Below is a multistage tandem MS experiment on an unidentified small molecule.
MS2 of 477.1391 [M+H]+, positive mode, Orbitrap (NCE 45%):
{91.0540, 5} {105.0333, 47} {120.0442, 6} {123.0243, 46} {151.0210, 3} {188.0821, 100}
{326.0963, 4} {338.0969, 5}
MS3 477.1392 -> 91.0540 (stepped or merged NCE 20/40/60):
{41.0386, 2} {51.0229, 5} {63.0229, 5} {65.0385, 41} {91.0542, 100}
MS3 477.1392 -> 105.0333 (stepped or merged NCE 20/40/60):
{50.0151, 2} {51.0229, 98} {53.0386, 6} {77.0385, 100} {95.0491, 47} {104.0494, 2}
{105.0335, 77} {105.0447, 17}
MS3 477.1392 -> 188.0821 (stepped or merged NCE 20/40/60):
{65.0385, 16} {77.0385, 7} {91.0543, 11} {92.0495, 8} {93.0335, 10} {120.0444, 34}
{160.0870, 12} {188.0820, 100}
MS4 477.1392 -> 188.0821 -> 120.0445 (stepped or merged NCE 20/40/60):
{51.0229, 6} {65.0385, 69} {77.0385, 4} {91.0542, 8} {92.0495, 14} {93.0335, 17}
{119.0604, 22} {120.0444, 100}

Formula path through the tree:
C25H22FN4O3S+ -(C18H15FN4O3S)-> C7H7+
C25H22FN4O3S+ -(C18H17FN4O2S)-> C7H5O+
C25H22FN4O3S+ -(C15H12FNO2S)-> C10H10N3O+ -(C3H4N2)-> C7H6NO+
Formula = C25H21FN4O3S
Smiles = N(Cc1nnc(SCC(=O)c2ccccc2)n1-c1ccccc1OC)C(=O)c1ccccc1F
